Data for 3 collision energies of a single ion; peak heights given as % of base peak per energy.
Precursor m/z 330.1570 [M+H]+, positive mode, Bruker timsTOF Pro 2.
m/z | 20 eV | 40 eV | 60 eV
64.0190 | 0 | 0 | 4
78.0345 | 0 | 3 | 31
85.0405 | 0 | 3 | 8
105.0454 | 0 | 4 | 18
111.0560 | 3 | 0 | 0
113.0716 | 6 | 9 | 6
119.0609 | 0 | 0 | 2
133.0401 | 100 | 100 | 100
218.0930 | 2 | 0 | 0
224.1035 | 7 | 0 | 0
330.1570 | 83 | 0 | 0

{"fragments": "133.0401 C7H5N2O+; 105.0454 C6H5N2+; 78.0345 C5H4N+", "formula": "C16H19N5O3", "smiles": "CCn1cc(OC2CN(C(=O)c3ccc(C#N)n3C)CC2O)cn1"}
